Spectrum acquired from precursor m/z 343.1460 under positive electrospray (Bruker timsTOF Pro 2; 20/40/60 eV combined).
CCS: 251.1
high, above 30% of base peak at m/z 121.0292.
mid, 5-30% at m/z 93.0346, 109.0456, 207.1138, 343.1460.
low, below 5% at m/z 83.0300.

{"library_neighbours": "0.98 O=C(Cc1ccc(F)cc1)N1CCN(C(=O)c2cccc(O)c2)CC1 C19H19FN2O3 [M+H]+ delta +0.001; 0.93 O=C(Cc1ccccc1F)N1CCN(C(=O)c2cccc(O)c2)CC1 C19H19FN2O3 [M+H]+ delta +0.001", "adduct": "[M+H]+", "formula": "C19H19FN2O3", "smiles": "O=C(Cc1cccc(F)c1)N1CCN(C(=O)c2cccc(O)c2)CC1"}
